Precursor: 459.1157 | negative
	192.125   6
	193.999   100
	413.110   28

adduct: [M+HCOO]-
candidate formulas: C17H26ClF3N2S2 (-0.7 ppm), C11H20ClFN8O6 (-0.8 ppm), C28H15FN2O (+1.6 ppm), C17H18ClF3N6O (-1.9 ppm), C12H21ClF2N8O2S (+2.5 ppm); 109 CHNOPSFCl formulas within 5 ppm
formula: C17H18ClF3N6O
precursor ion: C18H19ClF3N6O3-
neutral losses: CH2O2 (formic acid from the adduct) to 413.110
rdbe: 10
smiles: C1CN(C)CCN1c1ncc(NC(=O)Nc2ccc(Cl)c(C(F)(F)F)c2)cn1
instrument: Orbitrap ID-X, MSn scans merged into one pseudo-MS2
collision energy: stepped or merged NCE 15/20/40/60
